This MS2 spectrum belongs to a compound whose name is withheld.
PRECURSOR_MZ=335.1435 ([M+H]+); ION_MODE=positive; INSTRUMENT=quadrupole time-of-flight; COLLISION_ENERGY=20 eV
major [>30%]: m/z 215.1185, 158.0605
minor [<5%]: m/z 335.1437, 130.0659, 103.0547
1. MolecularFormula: C17H22N2O3S
2. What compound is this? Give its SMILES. C=CCN(Cc1coc(-c2ccccc2)n1)S(=O)(=O)C(C)(C)C
